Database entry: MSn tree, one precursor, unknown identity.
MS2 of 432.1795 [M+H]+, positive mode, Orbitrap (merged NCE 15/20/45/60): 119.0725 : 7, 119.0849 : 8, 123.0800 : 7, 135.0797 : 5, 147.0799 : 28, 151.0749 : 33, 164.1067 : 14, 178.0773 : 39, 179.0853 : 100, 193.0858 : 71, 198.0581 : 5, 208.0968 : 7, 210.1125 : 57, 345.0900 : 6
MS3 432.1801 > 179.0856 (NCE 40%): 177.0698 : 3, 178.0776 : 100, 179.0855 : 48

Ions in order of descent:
C26H26NO5+ -(C12H15NO5)-> C14H11+
1. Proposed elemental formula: C26H25NO5
2. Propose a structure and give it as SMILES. Cc1cc(O)cc(C)c1CC(NC(=O)OCC1c2ccccc2-c2ccccc21)C(=O)O
3. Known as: Fmoc-D-2,6-Dimethyltyrosine
